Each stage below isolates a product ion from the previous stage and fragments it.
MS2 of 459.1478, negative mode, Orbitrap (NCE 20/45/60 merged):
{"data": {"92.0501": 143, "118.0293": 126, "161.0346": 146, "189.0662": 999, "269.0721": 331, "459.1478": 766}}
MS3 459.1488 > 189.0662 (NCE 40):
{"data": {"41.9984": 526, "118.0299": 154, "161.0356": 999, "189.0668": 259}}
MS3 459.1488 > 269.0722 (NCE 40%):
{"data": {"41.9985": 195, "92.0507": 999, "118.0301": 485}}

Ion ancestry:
C25H20FN4O4- -(C15H11FN2O2)-> C10H9N2O2-
1. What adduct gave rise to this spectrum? [M-H]-
2. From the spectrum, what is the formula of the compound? C25H21FN4O4
3. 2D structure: CCn1c(=O)[nH]c2cc(C(=O)Nc3ccc(C(=O)NCc4ccc(F)cc4)cc3)ccc2c1=O
4. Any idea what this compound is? 3-ethyl-N-(4-{[(4-fluorophenyl)methyl]carbamoyl}phenyl)-2,4-dioxo-1,2,3,4-tetrahydroquinazoline-7-carboxamide
